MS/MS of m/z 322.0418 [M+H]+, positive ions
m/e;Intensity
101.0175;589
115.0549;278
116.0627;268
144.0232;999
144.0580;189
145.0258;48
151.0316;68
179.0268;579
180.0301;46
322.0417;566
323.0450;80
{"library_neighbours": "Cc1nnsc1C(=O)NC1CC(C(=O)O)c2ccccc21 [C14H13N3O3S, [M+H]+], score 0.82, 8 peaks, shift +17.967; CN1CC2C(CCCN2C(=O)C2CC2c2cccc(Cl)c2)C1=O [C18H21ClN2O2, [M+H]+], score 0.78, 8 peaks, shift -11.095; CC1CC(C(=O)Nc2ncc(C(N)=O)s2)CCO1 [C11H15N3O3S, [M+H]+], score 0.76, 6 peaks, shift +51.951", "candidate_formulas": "C14H12ClN3O2S (+2.0 ppm), C8H16FNO7S2 (-2.2 ppm), C9H10ClF2N7S (-9.3 ppm); 82 CHNOPSFCl formulas within 10 ppm", "formula": "C14H12ClN3O2S", "precursor_ion": "C14H13ClN3O2S+", "smiles": "c1(Cl)ccc2oc(C(C)NC(=O)c3snnc3C)cc2c1", "instrument": "Bruker timsTOF Pro 2", "collision_energy": "stepped 20/40/60 eV", "ccs": "180.9"}
